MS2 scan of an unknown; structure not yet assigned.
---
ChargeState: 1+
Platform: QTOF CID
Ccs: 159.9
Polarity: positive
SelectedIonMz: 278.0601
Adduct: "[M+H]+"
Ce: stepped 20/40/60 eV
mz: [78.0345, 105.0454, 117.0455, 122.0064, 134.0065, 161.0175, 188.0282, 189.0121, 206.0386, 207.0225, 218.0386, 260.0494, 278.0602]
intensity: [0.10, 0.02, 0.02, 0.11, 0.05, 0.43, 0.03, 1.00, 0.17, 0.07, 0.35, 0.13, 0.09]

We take [M+H]+, so the intact neutral weighs 278.0601 - 1.0073 = 277.0528 Da.
The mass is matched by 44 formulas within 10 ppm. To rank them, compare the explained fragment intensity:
C12H11N3O3S +2.6 ppm, 100%
C11H13ClFNO4 +4.0 ppm, 92%
C10H13FNO5P +4.6 ppm, 92%
C10H8FN7S -6.4 ppm, 92%
C6H10F3N3O6 +2.4 ppm, 87%
Flag: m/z 260.0494 has no C10H8FN7S-derived formula; C12H11N3O3S gives C12H10N3O2S+.
Given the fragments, C12H11N3O3S is the most plausible formula (+2.6 ppm; RDBE 9).
Annotated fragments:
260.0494 C12H10N3O2S+, loss of water (H2O)
218.0386 C10H8N3OS+, loss of acetic acid (C2H4O2)
206.0386 C9H8N3OS+, loss of C3H4O2
189.0121 C9H5N2OS+, loss of C3H7NO2
188.0282 C9H6N3S+, loss of C3H6O3
161.0175 C8H5N2S+, loss of C4H7NO3
78.0345 C5H4N+, loss of C7H8N2O3S
Assign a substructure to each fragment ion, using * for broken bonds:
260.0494 *C(=O)CCNC(=O)c1csc(-c2ccccn2)n1
218.0386 *CNC(=O)c1csc(-c2ccccn2)n1
206.0386 *NC(=O)c1csc(-c2ccccn2)n1
189.0121 *C(=O)c1csc(-c2ccccn2)n1
ID: O=C(O)CCNC(=O)c1csc(-c2ccccn2)n1  FORMULA: C12H11N3O3S
